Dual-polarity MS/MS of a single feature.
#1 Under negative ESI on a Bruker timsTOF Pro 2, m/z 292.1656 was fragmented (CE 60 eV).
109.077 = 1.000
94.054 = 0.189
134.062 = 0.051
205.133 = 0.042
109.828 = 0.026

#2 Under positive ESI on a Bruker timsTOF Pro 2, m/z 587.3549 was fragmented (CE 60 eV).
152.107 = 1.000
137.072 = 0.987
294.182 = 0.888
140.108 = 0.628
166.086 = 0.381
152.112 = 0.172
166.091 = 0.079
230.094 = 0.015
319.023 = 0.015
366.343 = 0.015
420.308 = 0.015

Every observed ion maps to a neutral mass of 293.1729 from 292.1656 as [M-H]-, 293.1738 from 587.3549 as [2M+H]+.
- Formula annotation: C15H23N3O3
- MS2 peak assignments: from the [2M+H]+ precursor, 294.182 C15H24N3O3+; 166.086 C9H12NO2+; 152.107 C9H14NO+; 140.108 C8H14NO+; 137.072 C7H9N2O+
- Give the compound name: 3-[1-(1,3,5-trimethyl-1H-pyrazole-4-carbonyl)piperidin-3-yl]propanoic acid
- Structure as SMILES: C(=O)(c1c(C)nn(C)c1C)N1CCCC(CCC(=O)O)C1
